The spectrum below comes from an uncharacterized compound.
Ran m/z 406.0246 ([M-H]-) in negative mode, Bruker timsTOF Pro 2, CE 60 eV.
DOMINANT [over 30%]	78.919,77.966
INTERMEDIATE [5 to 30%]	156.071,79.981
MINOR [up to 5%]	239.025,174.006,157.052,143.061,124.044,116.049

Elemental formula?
C14H19BrFN3O3S
List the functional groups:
amide; aniline nitrogen; sulfonamide; benzene ring; piperidine; aryl fluoride; aryl bromide
Compound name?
3-[1-(2-bromo-6-fluoro-4-sulfamoylphenyl)piperidin-3-yl]propanamide
Can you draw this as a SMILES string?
NC(=O)CCC1CCCN(c2c(F)cc(S(N)(=O)=O)cc2Br)C1
